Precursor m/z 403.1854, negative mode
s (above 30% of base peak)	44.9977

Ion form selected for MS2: [M+HCOO]-
Formula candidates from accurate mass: C14H31ClN2O6 (+0.4 ppm), C20H29ClF2O (-0.8 ppm), C18H25F3N2O2 (+1.1 ppm), C13H23FN8O3 (-1.4 ppm), C12H30N4O6S (-3.9 ppm); 25 CHNOPSFCl formulas within 5 ppm
Which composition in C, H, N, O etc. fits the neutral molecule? C18H25F3N2O2
Compound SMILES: CC(CCNC(=O)N1CC(C(C)(C)O)C1)c1cccc(C(F)(F)F)c1
MS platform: Orbitrap ID-X
Collision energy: 20% (normalized)
